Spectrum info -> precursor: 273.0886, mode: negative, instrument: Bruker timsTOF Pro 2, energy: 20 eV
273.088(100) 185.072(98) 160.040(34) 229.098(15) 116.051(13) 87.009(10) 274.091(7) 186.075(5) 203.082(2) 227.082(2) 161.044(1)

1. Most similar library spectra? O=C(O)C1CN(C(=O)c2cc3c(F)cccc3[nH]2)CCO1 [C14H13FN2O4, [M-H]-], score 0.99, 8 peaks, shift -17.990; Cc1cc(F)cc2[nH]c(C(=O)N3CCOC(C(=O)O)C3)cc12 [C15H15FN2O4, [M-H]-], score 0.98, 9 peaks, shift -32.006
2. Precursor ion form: [M-H]-
3. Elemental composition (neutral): C14H14N2O4
4. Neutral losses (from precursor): CO2 (carbon dioxide) to 229.098
5. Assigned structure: O=C(O)C1CN(C(=O)c2cc3ccccc3[nH]2)CCO1
6. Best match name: 4-(1H-indole-2-carbonyl)morpholine-2-carboxylic acid
